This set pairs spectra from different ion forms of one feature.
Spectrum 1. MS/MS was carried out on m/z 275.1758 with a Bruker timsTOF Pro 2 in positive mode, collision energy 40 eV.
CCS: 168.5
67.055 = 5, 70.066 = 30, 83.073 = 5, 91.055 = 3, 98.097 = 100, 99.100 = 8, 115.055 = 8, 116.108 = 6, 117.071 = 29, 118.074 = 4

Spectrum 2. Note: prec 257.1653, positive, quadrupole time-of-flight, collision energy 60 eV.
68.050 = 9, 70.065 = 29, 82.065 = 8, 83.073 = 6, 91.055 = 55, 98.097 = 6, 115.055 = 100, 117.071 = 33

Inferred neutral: 274.1685 from 275.1758 as [M+H]+; 274.1686 from 257.1653 as [M+H-H2O]+
Formula	C16H22N2O2
Fragments	from the [M+H]+ precursor, 117.071 C9H9+; 116.108 C6H14NO+; 115.055 C9H7+; 98.097 C6H12N+; 70.066 C4H8N+
Smiles	CN(CC1(O)CCC1)C(=O)NC1Cc2ccccc2C1
Name	1-(2,3-dihydro-1H-inden-2-yl)-3-[(1-hydroxycyclobutyl)methyl]-3-methylurea
